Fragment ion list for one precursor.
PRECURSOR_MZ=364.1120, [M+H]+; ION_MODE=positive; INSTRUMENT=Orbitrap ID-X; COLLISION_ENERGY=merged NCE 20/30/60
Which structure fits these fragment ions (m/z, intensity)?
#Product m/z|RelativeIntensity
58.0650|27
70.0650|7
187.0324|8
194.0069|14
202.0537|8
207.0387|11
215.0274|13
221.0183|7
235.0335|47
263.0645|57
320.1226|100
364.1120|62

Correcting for [M+H]+, the parent compound comes out at 364.1120 - 1.0073 = 363.1047 Da.
Note: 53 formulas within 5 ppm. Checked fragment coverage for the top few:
C16H20ClF2NO4 -0.5 ppm, 90%
C17H18FN3O3S -1.6 ppm, 100%
C11H26ClN3O4S2 -1.7 ppm, 89%
C11H17F4N3O6 -1.7 ppm, 97%
C10H18N7O6P -2.5 ppm, 90%
Highest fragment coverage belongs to C17H18FN3O3S, which deviates by -1.6 ppm and has RDBE 10.
Main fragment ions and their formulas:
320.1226 C16H19FN3OS+, loss of carbon dioxide (CO2)
263.0645 C13H12FN2OS+, loss of C4H7NO2
235.0335 C11H8FN2OS+, loss of C6H11NO2
221.0183 C10H6FN2OS+, loss of C7H13NO2
215.0274 C11H7N2OS+, loss of C6H12FNO2
207.0387 C10H8FN2S+, loss of C7H11NO3
194.0069 C9H5FNOS+, loss of C8H14N2O2
70.0650 C4H8N+, loss of C13H11FN2O3S
58.0650 C3H8N+, loss of C14H11FN2O3S
These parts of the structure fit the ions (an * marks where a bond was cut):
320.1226 *c1cn2c3c(c(N4CCN(C)CC4)c(F)cc3c1=O)SCC2
Compound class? Quinoline carboxylic acids
The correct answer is Rufloxacin, C17H18FN3O3S, SMILES CN1CCN(c2c(F)cc3c(=O)c(C(=O)O)cn4c3c2SCC4)CC1.
